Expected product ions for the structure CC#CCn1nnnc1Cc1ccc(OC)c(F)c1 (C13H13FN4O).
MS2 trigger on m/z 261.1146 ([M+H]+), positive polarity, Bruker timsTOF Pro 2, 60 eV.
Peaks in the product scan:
strong (>30%): 77.0388 [C6H5+] 96.0377 [C6H5F+] 139.0559 [C8H8FO+]
medium (5-30%): 75.0229 [C6H3+] 83.0289 [C5H4F+] 89.0402 105.0340 [C7H5O+] 109.0456 [C7H6F+] 112.0322 124.0323 127.0543 146.0537 149.0524
weak (<5%): 91.0548 95.0297 [C6H4F+] 122.0409
